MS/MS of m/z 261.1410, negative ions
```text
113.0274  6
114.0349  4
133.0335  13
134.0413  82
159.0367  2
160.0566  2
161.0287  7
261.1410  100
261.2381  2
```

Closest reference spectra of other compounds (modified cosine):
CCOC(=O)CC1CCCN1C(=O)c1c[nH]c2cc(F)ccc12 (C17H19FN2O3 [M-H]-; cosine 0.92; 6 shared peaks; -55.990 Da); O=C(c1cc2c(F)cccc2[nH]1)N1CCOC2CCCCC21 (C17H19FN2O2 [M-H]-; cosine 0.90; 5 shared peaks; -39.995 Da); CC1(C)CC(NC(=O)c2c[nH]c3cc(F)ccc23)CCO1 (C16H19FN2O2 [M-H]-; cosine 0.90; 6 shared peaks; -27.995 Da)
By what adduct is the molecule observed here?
[M-H]-
Candidate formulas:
C15H19FN2O (+0.5 ppm), C17H23Cl (-2.1 ppm), C12H20F2N2O2 (-3.8 ppm); 10 CHNOPSFCl formulas within 10 ppm
Formula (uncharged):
C15H19FN2O
Determine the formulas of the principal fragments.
161.0287 C9H4FNO-, 134.0413 C8H5FN-, 133.0335 C8H4FN-, 114.0349 C8H4N-, 113.0274 C8H3N-
Structure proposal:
CC(NC(=O)c1c[nH]c2cc(F)ccc12)C(C)(C)C
Chemical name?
N-(3,3-dimethylbutan-2-yl)-6-fluoro-1H-indole-3-carboxamide
Instrument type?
Bruker timsTOF Pro 2
Which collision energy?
20/40/60 eV combined
Collision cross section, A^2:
165.6
